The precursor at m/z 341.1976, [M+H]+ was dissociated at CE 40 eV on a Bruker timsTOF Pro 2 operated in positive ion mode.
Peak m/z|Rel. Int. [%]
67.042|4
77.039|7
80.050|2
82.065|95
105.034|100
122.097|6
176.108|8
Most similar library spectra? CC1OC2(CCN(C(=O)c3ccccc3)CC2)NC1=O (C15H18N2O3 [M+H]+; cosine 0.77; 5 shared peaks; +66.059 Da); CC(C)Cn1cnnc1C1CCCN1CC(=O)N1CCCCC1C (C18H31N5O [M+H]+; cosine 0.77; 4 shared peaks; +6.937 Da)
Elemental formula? C19H24N4O2
Which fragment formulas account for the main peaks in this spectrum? 176.108 C11H14NO+, 105.034 C7H5O+, 82.065 C5H8N+
Diagnostic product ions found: 105.034 = benzoyl; 77.039 = phenyl
Elucidated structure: c1cccc(C(=O)N(C)C2CC3CCC(C2)N3Cc2nnc(C)o2)c1
